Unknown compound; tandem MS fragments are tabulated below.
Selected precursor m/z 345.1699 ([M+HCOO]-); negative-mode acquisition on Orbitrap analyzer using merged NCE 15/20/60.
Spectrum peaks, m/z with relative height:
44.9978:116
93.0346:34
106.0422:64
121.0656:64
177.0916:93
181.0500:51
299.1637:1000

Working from [M+HCOO]-: M = 345.1699 - 44.9982 = 300.1717 Da.
Exam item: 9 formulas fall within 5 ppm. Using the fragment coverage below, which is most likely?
C13H25N4O2P +0.6 ppm, 100%
C17H26F2S -2.1 ppm, 100%
C12H21FN6O2 +2.3 ppm, 100%
C19H24O3 -2.8 ppm, 100%
Tied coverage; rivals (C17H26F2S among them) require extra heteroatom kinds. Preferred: C19H24O3, -2.8 ppm, RDBE 8.
Here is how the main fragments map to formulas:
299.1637 C19H23O3-, loss of formic acid from the adduct (CH2O2)
177.0916 C11H13O2-, loss of C9H12O3
121.0656 C8H9O-, loss of C12H16O4
106.0422 C7H6O-, loss of C13H19O4
93.0346 C6H5O-, loss of C14H20O4
Thus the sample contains (+)-Centrolobol (C19H24O3), drawn as Oc1ccc(CCCCC(O)CCc2ccc(O)cc2)cc1.
Which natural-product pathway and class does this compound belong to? Shikimates and Phenylpropanoids; Diarylheptanoids
